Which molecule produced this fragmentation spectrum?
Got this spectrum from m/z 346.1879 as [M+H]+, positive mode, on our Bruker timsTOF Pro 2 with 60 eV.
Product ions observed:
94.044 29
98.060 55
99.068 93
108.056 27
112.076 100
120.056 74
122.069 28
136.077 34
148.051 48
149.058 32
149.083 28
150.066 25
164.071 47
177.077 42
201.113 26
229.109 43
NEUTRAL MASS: 345.1801
FRAGMENTS: 229.109 C12H13N4O+; 177.077 C8H9N4O+; 164.071 C9H10NO2+; 148.051 C7H6N3O+; 136.077 C8H10NO+; 120.056 C6H6N3+; 112.076 C6H10NO+; 98.060 C5H8NO+
FORMULA: C17H23N5O3
SMILES: O=C(N1CCCC1)C1(O)CCCN(Cc2cc(=O)n3nccc3[nH]2)C1
